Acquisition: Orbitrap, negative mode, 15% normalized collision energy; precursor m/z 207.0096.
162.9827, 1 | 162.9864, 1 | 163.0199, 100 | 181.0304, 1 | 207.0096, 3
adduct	[M-H]-
neutral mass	208.0172
formula	C10H5FO4
groups	carboxylic acid; benzene ring; aryl fluoride
smiles	O=C(O)c1cc(=O)c2ccc(F)cc2o1
